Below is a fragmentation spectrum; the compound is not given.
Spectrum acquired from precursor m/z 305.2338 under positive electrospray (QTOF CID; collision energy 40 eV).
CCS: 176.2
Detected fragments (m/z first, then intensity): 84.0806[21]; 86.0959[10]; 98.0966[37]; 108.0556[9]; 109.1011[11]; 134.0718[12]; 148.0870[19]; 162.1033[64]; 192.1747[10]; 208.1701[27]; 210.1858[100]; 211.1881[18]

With [M+H]+ as the ion type, we get M = 305.2338 - 1.0073 = 304.2265.
Neutral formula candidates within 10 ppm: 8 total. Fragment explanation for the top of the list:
C17H28N4O +0.7 ppm, 95%
C15H33N2O2P -4.7 ppm, 72%
C10H25FN10 +5.8 ppm, 64%
Formula C17H28N4O matches the most product ion signal (+0.7 ppm, 6 rings plus double bonds).
My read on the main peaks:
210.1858 C13H24NO+, loss of C4H5N3
208.1701 C13H22NO+, loss of C4H7N3
162.1033 C9H12N3+, loss of C8H17NO
98.0966 C6H12N+, loss of C11H17N3O
84.0806 C5H10N+, loss of C12H19N3O; tetrahydropyridinium (piperidine type)
Annotation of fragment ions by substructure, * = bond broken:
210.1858 *C1CCN(CC(O)CC2CCCC2)CC1
208.1701 *C1CCN(CC(O)CC2CCCC2)CC1
162.1033 *CCC(CC*)Nc1cccnn1
98.0966 *CN1CCC(*)CC1
Best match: OC(CC1CCCC1)CN1CCC(Nc2cccnn2)CC1 [C17H28N4O]
Can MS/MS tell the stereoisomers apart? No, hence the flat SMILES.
